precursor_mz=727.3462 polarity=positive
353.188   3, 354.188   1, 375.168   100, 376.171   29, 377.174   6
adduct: [2M+Na]+
formula: C21H24N2O3
instrument: Bruker timsTOF Pro 2
collision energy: 20 eV
ccs: 263.4
